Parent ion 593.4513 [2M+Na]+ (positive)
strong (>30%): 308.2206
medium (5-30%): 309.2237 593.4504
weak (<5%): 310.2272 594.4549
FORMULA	C16H31NO3
FRAGMENTS	308.2206 C16H31NNaO3+
INSTRUMENT	Bruker timsTOF Pro 2
COLLISION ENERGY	20 eV
CCS	255.6
